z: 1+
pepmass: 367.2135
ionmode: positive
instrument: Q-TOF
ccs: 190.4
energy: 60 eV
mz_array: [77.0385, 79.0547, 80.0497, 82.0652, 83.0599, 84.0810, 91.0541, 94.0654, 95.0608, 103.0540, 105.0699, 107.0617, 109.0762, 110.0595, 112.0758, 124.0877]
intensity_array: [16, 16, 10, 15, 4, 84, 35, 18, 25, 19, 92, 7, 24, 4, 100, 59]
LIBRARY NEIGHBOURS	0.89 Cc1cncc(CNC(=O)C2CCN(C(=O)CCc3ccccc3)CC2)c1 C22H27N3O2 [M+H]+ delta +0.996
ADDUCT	[M+H]+
CANDIDATE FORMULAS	C21H26N4O2 (+1.8 ppm), C14H23FN10O (+6.0 ppm), C16H24F2N8 (-8.1 ppm); 42 CHNOPSFCl formulas within 10 ppm
FORMULA	C21H26N4O2
SMILES	O=C(CCc1ccccc1)N1CCC(C(=O)N2CCc3[nH]ncc3C2)CC1
